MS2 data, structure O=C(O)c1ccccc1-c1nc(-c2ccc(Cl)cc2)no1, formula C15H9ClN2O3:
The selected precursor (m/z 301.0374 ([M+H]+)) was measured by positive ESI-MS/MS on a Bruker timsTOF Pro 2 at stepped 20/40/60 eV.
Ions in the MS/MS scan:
**Abundant** 149.0239,283.0271
**Less abundant** 65.0387,75.0230,76.0303,93.0337,102.0343,104.0260,110.9998,121.0287,130.0304,153.0217
**Low abundance** 301.0383
Ion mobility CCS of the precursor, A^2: 162.0
